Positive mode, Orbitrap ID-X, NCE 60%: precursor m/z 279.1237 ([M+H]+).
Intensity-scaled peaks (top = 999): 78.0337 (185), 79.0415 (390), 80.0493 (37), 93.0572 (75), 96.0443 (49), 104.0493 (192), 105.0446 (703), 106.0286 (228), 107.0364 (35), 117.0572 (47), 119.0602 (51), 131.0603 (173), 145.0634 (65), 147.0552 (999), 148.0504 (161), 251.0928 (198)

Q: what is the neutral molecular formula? C16H14N4O. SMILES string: c1cc(-c2nc(C3(c4ccncc4)CCC3)no2)ccn1.
